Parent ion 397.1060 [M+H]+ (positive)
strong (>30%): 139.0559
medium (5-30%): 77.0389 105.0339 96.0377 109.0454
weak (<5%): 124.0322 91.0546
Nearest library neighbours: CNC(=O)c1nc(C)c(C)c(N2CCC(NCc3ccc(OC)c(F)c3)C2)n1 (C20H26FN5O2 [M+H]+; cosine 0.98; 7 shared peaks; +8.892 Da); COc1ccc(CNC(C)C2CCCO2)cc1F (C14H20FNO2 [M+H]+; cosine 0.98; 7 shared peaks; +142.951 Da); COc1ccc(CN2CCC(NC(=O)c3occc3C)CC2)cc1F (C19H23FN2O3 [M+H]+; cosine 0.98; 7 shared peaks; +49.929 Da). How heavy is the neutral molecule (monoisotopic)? 396.0978. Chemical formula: C18H21FN2O3S2. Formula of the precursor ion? C18H22FN2O3S2+. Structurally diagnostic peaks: 109.0454 = fluorobenzyl; 91.0546 = benzyl/tropylium; 77.0389 = phenyl. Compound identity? 2-{[(3-fluoro-4-methoxyphenyl)methyl]sulfanyl}-5-(piperidine-1-sulfonyl)pyridine. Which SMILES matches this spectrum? COc1ccc(CSc2ccc(S(=O)(=O)N3CCCCC3)cn2)cc1F. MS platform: Bruker timsTOF Pro 2. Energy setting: 60 eV. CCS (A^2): 191.7.
